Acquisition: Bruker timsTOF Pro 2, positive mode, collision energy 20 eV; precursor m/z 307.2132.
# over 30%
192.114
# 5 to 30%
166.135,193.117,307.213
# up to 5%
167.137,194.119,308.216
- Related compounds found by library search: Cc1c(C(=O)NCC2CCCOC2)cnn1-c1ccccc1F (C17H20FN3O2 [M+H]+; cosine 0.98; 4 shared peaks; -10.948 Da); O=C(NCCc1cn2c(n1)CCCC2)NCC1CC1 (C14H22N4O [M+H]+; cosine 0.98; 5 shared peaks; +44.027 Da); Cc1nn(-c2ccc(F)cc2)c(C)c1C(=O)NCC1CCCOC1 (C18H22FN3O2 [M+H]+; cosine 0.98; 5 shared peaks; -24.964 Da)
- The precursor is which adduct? [M+H]+
- State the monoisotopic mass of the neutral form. 306.2056
- Formula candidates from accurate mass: C16H26N4O2 (+1.1 ppm), C11H27ClN8 (+3.9 ppm), C15H31ClN2O2 (-4.8 ppm), C15H30O6 (+5.5 ppm); 13 CHNOPSFCl formulas within 10 ppm
- Determine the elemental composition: C16H26N4O2
- Assigned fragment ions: 192.114 C10H14N3O+, 166.135 C9H16N3+
- What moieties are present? methoxy, urea, imidazole
- Propose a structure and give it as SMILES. COC1(CNC(=O)NCCc2cn3c(n2)CCCC3)CCC1
